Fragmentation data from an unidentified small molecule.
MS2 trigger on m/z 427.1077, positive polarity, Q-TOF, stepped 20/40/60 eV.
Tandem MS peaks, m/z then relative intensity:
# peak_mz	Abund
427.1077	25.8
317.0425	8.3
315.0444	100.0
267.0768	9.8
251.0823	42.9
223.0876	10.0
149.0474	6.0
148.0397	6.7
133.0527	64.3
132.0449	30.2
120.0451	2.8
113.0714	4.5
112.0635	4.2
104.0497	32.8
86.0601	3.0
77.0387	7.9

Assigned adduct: [M+H]+. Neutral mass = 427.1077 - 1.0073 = 426.1004 Da.
Even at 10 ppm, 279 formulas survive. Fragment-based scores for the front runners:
C13H18N10O3S2 -0.1 ppm, 100%
C20H15F5N2O3 +0.3 ppm, 100%
C18H12F2N8O3 +0.9 ppm, 100%
C20H18N4O5S +1.5 ppm, 100%
Explained-intensity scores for C20H18N4O5S and C13H18N10O3S2 are indistinguishable; the molecular formula is C20H18N4O5S (+1.5 ppm, RDBE 14).
So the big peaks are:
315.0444 C15H11N2O4S+, loss of C5H8N2O
251.0823 C15H11N2O2+, loss of C5H8N2O3S
223.0876 C14H11N2O+, loss of C6H8N2O4S
132.0449 C8H6NO+, loss of C12H13N3O4S
104.0497 C7H6N+, loss of C13H13N3O5S
Substructure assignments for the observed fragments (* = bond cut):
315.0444 *S(=O)(=O)c1ccc(NC(=O)COc2ccccc2C#N)cc1
251.0823 *c1ccc(NC(=O)COc2ccccc2C#N)cc1
132.0449 *COc1ccccc1C#N
104.0497 *c1ccccc1C#N
Candidate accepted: c1(S(=O)(=O)Nc2onc(C)c2C)ccc(NC(=O)COc2ccccc2C#N)cc1, C20H18N4O5S.
